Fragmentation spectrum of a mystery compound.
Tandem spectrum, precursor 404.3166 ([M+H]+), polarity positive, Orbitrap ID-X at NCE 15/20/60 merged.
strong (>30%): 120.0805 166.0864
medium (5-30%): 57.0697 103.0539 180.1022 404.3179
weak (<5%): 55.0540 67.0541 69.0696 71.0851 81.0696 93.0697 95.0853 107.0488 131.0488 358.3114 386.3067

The [M+H]+ assignment implies a neutral mass of 404.3166 - 1.0073 = 403.3093 Da.
5 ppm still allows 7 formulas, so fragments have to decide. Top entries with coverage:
C18H41N7OS 0.0 ppm, 51%
C25H41NO3 +1.7 ppm, 100%
C23H38FN5 -4.5 ppm, 54%
The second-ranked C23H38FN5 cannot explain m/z 166.0864, whereas C25H41NO3 assigns it as C9H12NO2+.
Consensus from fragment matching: C25H41NO3 (+1.7 ppm error, RDBE 6).
Fragment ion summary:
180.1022 C10H14NO2+, loss of C15H28O
166.0864 C9H12NO2+, loss of C16H30O
120.0805 C8H10N+, loss of C17H32O3; phenylalanine immonium
103.0539 C8H7+, loss of C17H35NO3
57.0697 C4H9+, loss of C21H33NO3; butyl cation
These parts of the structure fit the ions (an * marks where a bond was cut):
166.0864 *NC(Cc1ccccc1)C(=O)O
120.0805 *NC(*)Cc1ccccc1
103.0539 *C(*)Cc1ccccc1
57.0697 *CC(C)C
Output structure CC(C)CCCCCCCCCCCCC(=O)NC(Cc1ccccc1)C(=O)O, formula C25H41NO3.
